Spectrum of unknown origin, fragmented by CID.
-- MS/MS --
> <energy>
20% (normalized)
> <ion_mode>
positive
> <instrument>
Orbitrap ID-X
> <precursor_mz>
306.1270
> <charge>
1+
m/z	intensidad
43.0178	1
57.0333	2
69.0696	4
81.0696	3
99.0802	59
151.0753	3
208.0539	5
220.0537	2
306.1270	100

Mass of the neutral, [M+H]+ basis: 306.1270 - 1.0073 = 305.1197 Da
The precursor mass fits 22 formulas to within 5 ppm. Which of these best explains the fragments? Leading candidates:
C15H19N3O2S -0.2 ppm, 100%
C14H21ClFNO3 +1.1 ppm, 100%
C13H21FNO4P +1.6 ppm, 100%
C12H17F2N3O4 +3.3 ppm, 100%
C8H16FN9OS +4.8 ppm, 96%
Tie-break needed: C15H19N3O2S = C12H17F2N3O4 on fragment coverage. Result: C15H19N3O2S (-0.2 ppm, RDBE 8).
Interpreting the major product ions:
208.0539 C9H10N3OS+, loss of C6H10O
99.0802 C6H11O+, loss of C9H9N3OS
81.0696 C6H9+, loss of C9H11N3O2S
69.0696 C5H9+, loss of C10H11N3O2S
Fragments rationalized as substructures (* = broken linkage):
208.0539 *n1cc(NC(=O)Cc2cccs2)cn1
99.0802 *CC1CCOCC1
Candidate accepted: O=C(Cc1cccs1)Nc1cnn(CC2CCOCC2)c1, C15H19N3O2S.
